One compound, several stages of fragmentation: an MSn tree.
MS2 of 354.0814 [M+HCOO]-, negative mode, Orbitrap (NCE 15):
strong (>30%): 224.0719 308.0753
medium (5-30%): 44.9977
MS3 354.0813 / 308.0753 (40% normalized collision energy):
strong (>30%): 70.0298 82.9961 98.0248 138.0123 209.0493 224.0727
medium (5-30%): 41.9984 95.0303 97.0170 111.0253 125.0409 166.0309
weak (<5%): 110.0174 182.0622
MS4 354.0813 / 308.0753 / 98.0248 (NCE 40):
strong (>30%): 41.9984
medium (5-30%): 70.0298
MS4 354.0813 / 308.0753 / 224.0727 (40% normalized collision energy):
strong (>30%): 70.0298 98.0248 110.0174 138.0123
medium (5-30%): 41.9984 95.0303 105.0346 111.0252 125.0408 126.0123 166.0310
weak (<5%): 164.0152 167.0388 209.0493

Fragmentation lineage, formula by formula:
C16H17FNO5S-, minus CH2O2 gives C15H15FNO3S-, minus C11H11FOS gives C4H4NO2-
C16H17FNO5S-, minus CH2O2 gives C15H15FNO3S-, minus C4H4S gives C11H11FNO3-
Based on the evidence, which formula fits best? C15H16FNO3S. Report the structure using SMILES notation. COc1ccc(C(=O)NCC(C)(O)c2cccs2)cc1F.
